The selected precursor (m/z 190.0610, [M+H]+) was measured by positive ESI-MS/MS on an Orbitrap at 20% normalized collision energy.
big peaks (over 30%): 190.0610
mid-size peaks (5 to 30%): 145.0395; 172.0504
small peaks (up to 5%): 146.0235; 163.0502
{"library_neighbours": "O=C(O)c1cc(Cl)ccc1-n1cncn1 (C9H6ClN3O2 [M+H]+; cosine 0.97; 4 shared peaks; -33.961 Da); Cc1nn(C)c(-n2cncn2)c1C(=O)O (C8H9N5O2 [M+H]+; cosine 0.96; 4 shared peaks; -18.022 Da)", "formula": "C9H7N3O2", "fragments": "172.0504 C9H6N3O+", "smiles": "O=C(O)c1ccccc1-n1cncn1"}
